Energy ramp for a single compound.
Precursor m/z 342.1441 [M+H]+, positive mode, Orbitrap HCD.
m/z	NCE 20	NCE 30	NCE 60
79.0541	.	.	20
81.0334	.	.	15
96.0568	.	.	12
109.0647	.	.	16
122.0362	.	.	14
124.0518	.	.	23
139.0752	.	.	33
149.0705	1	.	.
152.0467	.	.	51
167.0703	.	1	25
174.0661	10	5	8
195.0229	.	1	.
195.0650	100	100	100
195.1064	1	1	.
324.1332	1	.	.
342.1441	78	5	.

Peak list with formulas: 195.0650 C10H11O4+; 174.0661 C9H8N3O+; 167.0703 C9H11O3+; 152.0467 C8H8O3+; 139.0752 C8H11O2+; 124.0518 C7H8O2+; 122.0362 C7H6O2+; 109.0647 C7H9O+. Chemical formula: C18H19N3O4. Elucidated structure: COc1cc(C(=O)Nc2nc3ccccc3n2C)cc(OC)c1OC.
